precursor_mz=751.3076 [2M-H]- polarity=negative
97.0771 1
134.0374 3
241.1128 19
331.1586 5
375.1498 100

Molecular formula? C18H24N4O3S
Annotate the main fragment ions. 375.1498 C18H23N4O3S-, 241.1128 C10H17N4OS-
Inferred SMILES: N1(c2nnc(SCc3ccc(C(=O)O)cc3)n2CC(C)C)CCOCC1
Which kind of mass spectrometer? Bruker timsTOF Pro 2
CE: stepped 20/40/60 eV
Collision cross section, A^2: 263.7
